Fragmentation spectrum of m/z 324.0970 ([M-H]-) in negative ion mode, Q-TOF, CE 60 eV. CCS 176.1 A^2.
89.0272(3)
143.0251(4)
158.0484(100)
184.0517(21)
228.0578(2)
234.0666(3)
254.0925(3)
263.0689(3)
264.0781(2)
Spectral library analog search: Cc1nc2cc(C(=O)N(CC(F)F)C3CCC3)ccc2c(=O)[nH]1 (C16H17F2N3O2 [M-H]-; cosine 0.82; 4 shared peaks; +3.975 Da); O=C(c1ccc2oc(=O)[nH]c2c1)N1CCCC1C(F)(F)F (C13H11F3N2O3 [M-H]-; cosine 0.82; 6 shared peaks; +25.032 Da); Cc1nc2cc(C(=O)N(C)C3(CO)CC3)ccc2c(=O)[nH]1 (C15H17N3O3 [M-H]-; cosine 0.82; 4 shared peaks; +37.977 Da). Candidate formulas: C15H14F3N3O2 (+1.4 ppm), C11H16N7O3P (-2.9 ppm), C12H21ClFN3O2S (+4.8 ppm), C10H17F2N5O3S (+7.0 ppm), C11H10F3N9 (+9.7 ppm); 59 CHNOPSFCl formulas within 10 ppm. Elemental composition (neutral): C15H14F3N3O2. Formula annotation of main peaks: 254.0925 C14H12N3O2-; 184.0517 C10H6N3O-; 158.0484 C9H6N2O-; 143.0251 C8H3N2O-. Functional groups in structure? amide, benzene ring, pyrrolidine, pyrimidine, trifluoromethyl. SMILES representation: Cc1nc2cc(C(=O)N3CCCC3C(F)(F)F)ccc2c(=O)[nH]1.
